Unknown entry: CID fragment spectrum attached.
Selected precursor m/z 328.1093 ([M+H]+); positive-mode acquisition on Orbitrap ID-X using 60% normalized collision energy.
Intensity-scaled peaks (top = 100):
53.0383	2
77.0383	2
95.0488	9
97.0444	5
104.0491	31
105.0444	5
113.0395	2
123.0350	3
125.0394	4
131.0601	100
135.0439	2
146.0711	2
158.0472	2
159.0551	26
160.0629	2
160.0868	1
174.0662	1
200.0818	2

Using [M+H]+, the arithmetic 328.1093 - 1.0073 gives 327.1020 Da for M.
Mass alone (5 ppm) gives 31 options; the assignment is C17H14FN3O3, error +0.3 ppm, RDBE 12.
Explaining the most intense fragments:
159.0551 C9H7N2O+, loss of C8H8FNO2
131.0601 C8H7N2+, loss of C9H8FNO3
104.0491 C7H6N+, loss of C10H9FN2O3
97.0444 C6H6F+, loss of C11H9N3O3
95.0488 C6H7O+, loss of C11H8FN3O2
Structure: O=C(COc1ccc(F)cc1)NCc1nccnc1-c1ccco1 (C17H14FN3O3).
